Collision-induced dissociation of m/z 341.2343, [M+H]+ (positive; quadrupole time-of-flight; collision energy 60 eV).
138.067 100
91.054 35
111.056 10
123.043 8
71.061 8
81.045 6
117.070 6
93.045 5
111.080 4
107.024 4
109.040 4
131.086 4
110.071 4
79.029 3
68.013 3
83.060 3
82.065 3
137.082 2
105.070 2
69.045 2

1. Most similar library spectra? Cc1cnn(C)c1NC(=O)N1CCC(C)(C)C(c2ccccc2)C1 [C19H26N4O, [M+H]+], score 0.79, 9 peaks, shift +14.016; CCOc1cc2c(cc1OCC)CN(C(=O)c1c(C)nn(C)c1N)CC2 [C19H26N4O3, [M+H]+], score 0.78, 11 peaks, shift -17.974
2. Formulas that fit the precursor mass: C20H28N4O (+2.1 ppm), C15H28F4N4 (+5.9 ppm), C19H32O5 (+6.0 ppm), C17H34F2O2S (+6.7 ppm); 20 CHNOPSFCl formulas within 10 ppm
3. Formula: C20H28N4O
4. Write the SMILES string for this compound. Cc1nn(C)c(N)c1C(=O)N1CCCCC1CCCc1ccccc1
